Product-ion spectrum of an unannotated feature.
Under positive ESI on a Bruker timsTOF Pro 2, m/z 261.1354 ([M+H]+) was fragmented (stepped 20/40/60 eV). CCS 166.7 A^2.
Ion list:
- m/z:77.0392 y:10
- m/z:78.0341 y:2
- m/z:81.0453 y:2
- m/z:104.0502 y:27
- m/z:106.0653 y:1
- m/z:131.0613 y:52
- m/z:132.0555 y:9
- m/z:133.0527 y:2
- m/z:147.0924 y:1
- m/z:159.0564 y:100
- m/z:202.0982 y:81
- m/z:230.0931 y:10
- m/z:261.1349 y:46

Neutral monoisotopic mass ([M+H]+): 261.1354 - 1.0073 = 260.1281 Da
Formula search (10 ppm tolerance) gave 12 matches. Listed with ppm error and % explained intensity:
C10H17FN4O3 -1.3 ppm, 6%
C13H16N4O2 +3.1 ppm, 65%
C11H21N2O3P -3.3 ppm, 5%
C8H17ClN8 +6.4 ppm, 8%
Formula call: C13H16N4O2 | +3.1 ppm | RDBE 8
Sub-formulas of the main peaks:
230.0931 C12H12N3O2+, loss of methylamine (CH5N)
202.0982 C11H12N3O+, loss of C2H5NO
159.0564 C9H7N2O+, loss of C4H10N2O
132.0555 C7H6N3+, loss of C6H11NO2
131.0613 C8H7N2+, loss of C5H10N2O2
Fragment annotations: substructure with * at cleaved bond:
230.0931 *C(=O)C(C)NC(=O)c1ccc2cncn2c1C
202.0982 *C(C)NC(=O)c1ccc2cncn2c1C
159.0564 *C(=O)c1ccc2cncn2c1C
131.0613 *c1ccc2cncn2c1C
Annotated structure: N-methyl-2-({5-methylimidazo[1,5-a]pyridin-6-yl}formamido)propanamide (C13H16N4O2), Cc1c(C(=O)NC(C)C(=O)NC)ccc2cncn12
